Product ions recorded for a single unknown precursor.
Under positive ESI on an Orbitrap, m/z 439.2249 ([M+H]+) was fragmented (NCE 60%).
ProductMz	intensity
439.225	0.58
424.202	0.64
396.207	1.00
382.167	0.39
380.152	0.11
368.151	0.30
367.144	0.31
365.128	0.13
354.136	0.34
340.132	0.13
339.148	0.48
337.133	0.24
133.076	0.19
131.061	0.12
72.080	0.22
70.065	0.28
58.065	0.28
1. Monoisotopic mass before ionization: 438.2168
2. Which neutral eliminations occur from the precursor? CH3 (a methyl radical) to 424.202
3. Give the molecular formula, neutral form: C26H26N6O
4. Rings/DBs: 17
5. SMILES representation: COc1ccc(-c2nc3ccc(-c4nc5ccc(N6CCN(C)CC6)cc5[nH]4)cc3[nH]2)cc1
